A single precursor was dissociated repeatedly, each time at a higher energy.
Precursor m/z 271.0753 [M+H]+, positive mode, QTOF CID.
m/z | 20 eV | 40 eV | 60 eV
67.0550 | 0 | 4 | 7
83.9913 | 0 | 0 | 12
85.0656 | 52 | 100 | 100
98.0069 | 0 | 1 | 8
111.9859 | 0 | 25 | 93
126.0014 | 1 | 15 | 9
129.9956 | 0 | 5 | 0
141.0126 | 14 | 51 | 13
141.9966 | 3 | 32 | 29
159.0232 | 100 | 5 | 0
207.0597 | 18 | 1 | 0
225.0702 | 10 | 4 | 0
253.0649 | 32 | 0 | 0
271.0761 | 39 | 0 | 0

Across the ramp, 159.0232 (C5H7N2O2S+) is the base peak at the low end and 85.0656 (C5H9O+) at the high end.
fragments: 253.0649 C11H13N2O3S+; 225.0702 C10H13N2O2S+; 207.0597 C10H11N2OS+; 159.0232 C5H7N2O2S+; 141.9966 C5H4NO2S+; 141.0126 C5H5N2OS+; 126.0014 C5H4NOS+; 111.9859 C4H2NOS+
formula: C11H14N2O4S
name: 2-{[(oxan-2-yl)formamido]methyl}-1,3-thiazole-4-carboxylic acid
smiles: O=C(O)c1csc(CNC(=O)C2CCCCO2)n1
